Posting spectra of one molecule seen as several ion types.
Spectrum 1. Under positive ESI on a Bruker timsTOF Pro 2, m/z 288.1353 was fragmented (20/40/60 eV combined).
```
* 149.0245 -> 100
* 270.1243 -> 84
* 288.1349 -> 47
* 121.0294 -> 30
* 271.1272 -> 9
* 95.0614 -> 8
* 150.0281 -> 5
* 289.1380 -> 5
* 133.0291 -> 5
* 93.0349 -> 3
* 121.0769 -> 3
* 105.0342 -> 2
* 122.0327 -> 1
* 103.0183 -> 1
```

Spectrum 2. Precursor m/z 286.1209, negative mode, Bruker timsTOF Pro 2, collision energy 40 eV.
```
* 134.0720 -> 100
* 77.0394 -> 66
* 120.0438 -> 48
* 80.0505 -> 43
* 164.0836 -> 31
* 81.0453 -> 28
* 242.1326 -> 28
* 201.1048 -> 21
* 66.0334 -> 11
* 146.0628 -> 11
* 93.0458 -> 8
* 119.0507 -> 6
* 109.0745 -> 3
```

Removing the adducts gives 287.1280 from 288.1353 as [M+H]+; 287.1282 from 286.1209 as [M-H]-.
Elemental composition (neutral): C15H17N3O3. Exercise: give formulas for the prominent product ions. from the [M-H]- precursor, 164.0836 C8H10N3O-; 134.0720 C7H8N3-; 81.0453 C4H5N2-; 80.0505 C5H6N-; 77.0394 C6H5-. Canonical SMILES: Cn1cc(CCCNC(=O)c2cccc(C(=O)O)c2)cn1.
